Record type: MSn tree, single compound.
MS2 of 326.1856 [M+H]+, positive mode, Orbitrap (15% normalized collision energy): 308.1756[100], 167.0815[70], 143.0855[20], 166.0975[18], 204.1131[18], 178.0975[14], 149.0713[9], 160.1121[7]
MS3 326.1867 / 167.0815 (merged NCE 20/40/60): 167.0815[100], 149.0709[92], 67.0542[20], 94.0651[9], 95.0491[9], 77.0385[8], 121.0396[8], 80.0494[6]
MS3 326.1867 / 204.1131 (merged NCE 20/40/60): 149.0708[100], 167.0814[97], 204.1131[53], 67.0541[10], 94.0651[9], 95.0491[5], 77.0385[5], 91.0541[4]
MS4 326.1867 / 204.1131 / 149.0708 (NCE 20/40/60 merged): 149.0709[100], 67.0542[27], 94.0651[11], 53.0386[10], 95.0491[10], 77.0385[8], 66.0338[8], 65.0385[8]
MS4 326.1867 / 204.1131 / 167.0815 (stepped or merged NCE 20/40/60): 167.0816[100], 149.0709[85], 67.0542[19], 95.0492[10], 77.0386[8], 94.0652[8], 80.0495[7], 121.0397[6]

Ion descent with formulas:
C19H24N3O2+, minus C8H10O gives C11H14N3O+, minus C3H5N gives C8H9N2O+
Formula	C19H23N3O2
Smiles	O=C(NCC1(C(O)c2ccccc2)CC1)c1n[nH]c2c1CCCC2
